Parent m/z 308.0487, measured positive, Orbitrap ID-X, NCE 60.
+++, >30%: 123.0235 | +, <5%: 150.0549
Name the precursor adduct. [M+H]+
Suggest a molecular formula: C15H11ClFNO3
What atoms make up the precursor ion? C15H12ClFNO3+
Putative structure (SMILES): O=C(Nc1cc2c(cc1Cl)OCCO2)c1ccccc1F
